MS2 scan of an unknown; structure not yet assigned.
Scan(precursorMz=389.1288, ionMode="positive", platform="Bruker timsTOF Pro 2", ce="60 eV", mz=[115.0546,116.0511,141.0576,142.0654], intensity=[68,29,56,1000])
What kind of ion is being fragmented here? [M+H]+. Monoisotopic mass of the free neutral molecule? 388.1205. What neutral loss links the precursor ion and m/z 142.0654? C8H13N3O4S. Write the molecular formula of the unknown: C18H20N4O4S. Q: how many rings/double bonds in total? 11. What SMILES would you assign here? Cc1noc(C2CCC(CNS(=O)(=O)Cc3cccc4cccnc34)O2)n1.
